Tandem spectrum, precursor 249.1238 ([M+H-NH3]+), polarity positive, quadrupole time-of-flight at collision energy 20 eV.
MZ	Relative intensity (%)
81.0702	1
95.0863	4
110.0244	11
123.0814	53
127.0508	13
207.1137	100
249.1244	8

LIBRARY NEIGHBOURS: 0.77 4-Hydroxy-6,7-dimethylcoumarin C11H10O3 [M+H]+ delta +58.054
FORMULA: C13H19N3O3
FRAGMENTS: 207.1137 C11H15N2O2+, 127.0508 C5H7N2O2+, 123.0814 C8H11O+
GROUPS: amide
SMILES: Cc1ocnc1C(=O)NC1(CC(N)=O)CCCCC1
